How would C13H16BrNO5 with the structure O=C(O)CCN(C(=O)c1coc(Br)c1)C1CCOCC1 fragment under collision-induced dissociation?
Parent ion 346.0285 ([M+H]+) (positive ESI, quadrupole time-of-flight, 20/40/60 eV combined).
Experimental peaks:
dominant (above 30% of base peak):
172.9237; 243.9607
intermediate (5-30%):
83.0500; 85.0651; 114.0919; 116.9344; 144.9290; 201.9502; 261.9714; 328.0183; 346.0286
Ion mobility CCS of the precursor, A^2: 168.7
